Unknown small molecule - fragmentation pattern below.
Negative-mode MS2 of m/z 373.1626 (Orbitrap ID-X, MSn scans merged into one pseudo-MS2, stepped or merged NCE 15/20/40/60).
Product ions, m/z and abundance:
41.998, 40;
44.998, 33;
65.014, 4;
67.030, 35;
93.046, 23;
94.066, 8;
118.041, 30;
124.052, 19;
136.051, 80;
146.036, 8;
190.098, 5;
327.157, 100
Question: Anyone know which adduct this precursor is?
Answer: [M+HCOO]-
Question: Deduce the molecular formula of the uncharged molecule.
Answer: C16H20N6O2
Question: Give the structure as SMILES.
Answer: CNC(=O)c1ccn(C2CCCN(c3ccncc3C(N)=O)C2)n1
